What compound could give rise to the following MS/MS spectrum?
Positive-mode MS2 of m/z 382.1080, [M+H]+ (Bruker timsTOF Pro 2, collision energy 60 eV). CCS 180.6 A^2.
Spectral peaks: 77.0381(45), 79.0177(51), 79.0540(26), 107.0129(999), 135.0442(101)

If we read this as [M+H]+, the neutral should be 382.1080 - 1.0073 = 381.1007 Da.
140 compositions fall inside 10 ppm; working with C16H19N3O6S (+3.3 ppm; RDBE 9).
Subformula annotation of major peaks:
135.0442 C8H7O2+, loss of C8H13N3O4S
107.0129 C6H3O2+, loss of C10H17N3O4S
79.0177 C5H3O+, loss of C11H17N3O5S
77.0381 C6H5+, loss of C10H15N3O6S; phenyl
All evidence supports C16H19N3O6S with the connectivity c1(C2CCC(CNS(=O)(=O)c3cccc4c3OCCO4)O2)nc(C)no1.
Mirror-image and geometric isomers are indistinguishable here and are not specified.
